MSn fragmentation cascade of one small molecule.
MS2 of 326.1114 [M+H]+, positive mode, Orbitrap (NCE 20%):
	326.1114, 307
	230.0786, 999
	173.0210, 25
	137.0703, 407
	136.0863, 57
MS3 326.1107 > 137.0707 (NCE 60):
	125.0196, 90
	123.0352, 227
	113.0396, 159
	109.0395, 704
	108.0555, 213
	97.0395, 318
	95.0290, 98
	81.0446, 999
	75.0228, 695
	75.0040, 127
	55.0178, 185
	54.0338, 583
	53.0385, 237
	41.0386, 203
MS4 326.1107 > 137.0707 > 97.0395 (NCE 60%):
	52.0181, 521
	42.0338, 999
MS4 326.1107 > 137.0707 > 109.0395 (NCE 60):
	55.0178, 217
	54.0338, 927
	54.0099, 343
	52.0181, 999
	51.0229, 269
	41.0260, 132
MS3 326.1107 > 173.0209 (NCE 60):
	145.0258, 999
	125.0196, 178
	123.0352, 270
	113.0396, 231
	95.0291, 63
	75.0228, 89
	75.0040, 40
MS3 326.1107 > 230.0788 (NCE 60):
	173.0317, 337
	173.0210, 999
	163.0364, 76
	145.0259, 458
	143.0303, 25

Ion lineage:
C15H15F3N3O2+ -(C8H6F3NO)-> C7H9N2O+ -(C3H4)-> C4H5N2O+
C15H15F3N3O2+ -(C8H6F3NO)-> C7H9N2O+ -(C2H4)-> C5H5N2O+
C15H15F3N3O2+ -(C7H11N3O)-> C8H4F3O+
C15H15F3N3O2+ -(C4H4N2O)-> C11H11F3NO+
Q: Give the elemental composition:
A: C15H14F3N3O2
Q: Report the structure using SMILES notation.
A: O=C(NCCCn1ncccc1=O)c1ccc(C(F)(F)F)cc1
